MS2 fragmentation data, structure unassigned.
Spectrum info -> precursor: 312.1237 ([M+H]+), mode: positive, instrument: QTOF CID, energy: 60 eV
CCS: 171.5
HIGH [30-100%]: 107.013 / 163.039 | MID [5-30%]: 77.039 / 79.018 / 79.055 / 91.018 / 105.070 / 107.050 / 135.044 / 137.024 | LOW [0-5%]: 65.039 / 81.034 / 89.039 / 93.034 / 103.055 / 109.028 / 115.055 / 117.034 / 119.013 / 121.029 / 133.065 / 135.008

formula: C18H17NO4
smiles: O=C(NCC1Cc2ccccc2O1)c1cccc2c1OCCO2
